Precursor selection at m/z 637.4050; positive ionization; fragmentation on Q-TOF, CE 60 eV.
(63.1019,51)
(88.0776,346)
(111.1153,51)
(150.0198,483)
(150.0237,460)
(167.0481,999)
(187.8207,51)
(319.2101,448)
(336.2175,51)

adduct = [2M+H]+
formula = C15H30N2O3S
precursor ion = C30H61N4O6S2+
fragments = 167.0481 C4H11N2O3S+; 150.0237 C4H8NO3S+; 88.0776 C4H10NO+
smiles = CCC(C)(C)C1CCC(NS(=O)(=O)N2CCOCC2)CC1
